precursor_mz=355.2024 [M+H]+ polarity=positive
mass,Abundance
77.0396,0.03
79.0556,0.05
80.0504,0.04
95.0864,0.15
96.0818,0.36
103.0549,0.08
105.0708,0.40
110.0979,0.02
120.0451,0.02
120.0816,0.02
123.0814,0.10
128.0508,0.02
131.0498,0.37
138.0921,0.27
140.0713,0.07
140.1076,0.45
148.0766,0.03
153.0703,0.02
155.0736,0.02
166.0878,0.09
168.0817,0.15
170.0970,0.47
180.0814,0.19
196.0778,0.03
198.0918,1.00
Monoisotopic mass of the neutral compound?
354.1943
Write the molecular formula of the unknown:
C21H26N2O3
Candidate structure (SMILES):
O=C(O)CCC1CCCN(C(=O)c2cccn2CCc2ccccc2)C1
MS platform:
Bruker timsTOF Pro 2
CE:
40 eV
Collision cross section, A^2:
180.7
